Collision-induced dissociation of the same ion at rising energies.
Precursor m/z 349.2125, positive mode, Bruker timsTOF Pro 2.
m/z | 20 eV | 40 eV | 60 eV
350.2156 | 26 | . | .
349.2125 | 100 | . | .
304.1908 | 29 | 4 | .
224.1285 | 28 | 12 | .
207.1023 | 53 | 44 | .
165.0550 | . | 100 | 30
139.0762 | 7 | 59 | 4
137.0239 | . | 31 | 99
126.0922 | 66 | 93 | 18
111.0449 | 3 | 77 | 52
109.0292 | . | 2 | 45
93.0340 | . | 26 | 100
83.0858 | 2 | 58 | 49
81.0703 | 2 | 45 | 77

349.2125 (C19H29N2O4+) is most intense at low collision energy but is overtaken by 93.0340 (C6H5O+) at high collision energy.
Adduct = [M+H]+
Formula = C19H28N2O4
Smiles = CCCOc1ccc(C(=O)NC2CCC(C(N)=O)CC2)cc1OCC
